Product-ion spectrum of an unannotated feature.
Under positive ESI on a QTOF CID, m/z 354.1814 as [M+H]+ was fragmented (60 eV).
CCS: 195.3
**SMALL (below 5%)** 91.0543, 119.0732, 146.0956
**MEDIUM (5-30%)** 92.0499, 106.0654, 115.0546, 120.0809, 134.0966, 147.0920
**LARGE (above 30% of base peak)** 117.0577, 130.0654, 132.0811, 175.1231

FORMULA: C20H23N3O3
SMILES: c1cc(CNC(=O)C(C)N2CCC(c3cccnc3)C2)ccc1C(=O)O
